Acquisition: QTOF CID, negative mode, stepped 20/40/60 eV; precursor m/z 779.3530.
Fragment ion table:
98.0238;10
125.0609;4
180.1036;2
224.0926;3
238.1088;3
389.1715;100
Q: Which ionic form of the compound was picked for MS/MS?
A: [2M-H]-
Q: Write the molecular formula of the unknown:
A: C20H26N2O6
Q: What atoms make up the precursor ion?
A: C40H51N4O12-
Q: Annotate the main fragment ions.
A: 389.1715 C20H25N2O6-; 125.0609 C7H9O2-; 98.0238 C4H4NO2-
Q: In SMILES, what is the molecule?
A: c1(N2CC(C(=O)NC3CCC(C(=O)O)CC3)CC2=O)ccc(OC)c(OC)c1
